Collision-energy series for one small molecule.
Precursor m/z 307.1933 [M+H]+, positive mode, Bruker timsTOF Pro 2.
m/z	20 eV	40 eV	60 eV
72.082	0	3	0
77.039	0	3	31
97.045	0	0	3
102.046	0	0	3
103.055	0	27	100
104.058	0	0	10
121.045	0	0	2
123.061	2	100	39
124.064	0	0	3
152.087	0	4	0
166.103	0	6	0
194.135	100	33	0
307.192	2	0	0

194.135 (C12H17FN+) rules the low-energy spectrum, and 103.055 (C8H7+) rules the high-energy one.
{"fragments": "194.135 C12H17FN+, 123.061 C8H8F+, 103.055 C8H7+, 77.039 C6H5+", "formula": "C16H23FN4O", "smiles": "CCCN(CCc1cccc(F)c1)Cc1nc(N(C)C)no1"}
